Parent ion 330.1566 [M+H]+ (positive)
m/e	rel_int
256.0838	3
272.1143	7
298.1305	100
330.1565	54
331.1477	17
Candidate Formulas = C10H25Cl2N7O (-1.3 ppm), C16H19N5O3 (+1.6 ppm), C11H25FN3O5P (-6.9 ppm); 40 CHNOPSFCl formulas within 10 ppm
Formula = C16H19N5O3
Groups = methoxy; pyridine; imidazole; pyrimidine
Smiles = CCCn1c(=O)[nH]c(=O)c2c1nc(-c1ccccn1)n2CCOC
Instrument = Bruker timsTOF Pro 2
Collision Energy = 20 eV
Ccs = 178.1
